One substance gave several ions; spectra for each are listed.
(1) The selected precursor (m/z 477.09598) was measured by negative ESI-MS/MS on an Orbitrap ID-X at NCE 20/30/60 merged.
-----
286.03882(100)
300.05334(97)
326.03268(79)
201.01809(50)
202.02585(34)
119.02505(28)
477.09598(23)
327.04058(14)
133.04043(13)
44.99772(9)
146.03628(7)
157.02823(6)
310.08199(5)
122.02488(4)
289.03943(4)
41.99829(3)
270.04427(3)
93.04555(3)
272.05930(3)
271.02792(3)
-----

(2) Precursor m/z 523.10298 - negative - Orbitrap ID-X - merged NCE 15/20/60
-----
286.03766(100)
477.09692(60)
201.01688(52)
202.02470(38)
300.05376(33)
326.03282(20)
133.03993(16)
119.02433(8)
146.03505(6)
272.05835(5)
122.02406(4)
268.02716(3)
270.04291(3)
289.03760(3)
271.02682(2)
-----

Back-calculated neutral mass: 478.1033 from 477.09598 as [M-H]-; 478.1048 from 523.10298 as [M+HCOO]-.
{"formula": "C24H19ClN4O5", "fragments": "from the [M+HCOO]- precursor, 477.09692 C24H18ClN4O5-; 326.03282 C16H9ClN3O3-; 300.05376 C15H11ClN3O2-; 286.03766 C14H9ClN3O2-; 272.05835 C14H11ClN3O-", "smiles": "O=C(Cn1c(=O)n(Cc2ccc(Cl)cc2)c(=O)c2ncccc21)Nc1ccc2c(c1)OCCO2"}
